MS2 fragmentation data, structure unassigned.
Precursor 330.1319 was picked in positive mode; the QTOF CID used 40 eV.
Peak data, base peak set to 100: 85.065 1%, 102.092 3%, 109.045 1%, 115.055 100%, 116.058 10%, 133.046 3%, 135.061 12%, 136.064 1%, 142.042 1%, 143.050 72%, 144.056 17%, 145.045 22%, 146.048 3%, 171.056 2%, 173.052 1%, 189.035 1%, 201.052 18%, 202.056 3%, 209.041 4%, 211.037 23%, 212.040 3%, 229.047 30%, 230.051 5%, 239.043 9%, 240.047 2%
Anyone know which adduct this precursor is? [M+H]+
So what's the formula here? C16H18F3NO3
Give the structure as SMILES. O=C(NCC1CCOC1)C1CC1c1ccccc1OC(F)(F)F
State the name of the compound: N-[(oxolan-3-yl)methyl]-2-[2-(trifluoromethoxy)phenyl]cyclopropane-1-carboxamide
